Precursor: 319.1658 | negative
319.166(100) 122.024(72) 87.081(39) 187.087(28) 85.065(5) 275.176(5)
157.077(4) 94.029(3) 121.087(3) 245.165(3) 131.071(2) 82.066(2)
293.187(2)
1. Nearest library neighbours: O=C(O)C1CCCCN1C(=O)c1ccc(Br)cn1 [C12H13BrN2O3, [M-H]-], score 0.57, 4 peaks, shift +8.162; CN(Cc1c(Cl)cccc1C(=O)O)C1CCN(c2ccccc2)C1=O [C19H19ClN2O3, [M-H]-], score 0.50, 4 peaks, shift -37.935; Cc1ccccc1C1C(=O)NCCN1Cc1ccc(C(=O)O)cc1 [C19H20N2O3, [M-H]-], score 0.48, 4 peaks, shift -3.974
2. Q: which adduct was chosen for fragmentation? [M-H]-
3. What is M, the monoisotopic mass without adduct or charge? 320.1736
4. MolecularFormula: C17H24N2O4
5. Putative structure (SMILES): CC(C)CCOC1CCN(C(=O)c2ccc(C(=O)O)cn2)CC1
6. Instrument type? Orbitrap ID-X
7. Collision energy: 20% (normalized)
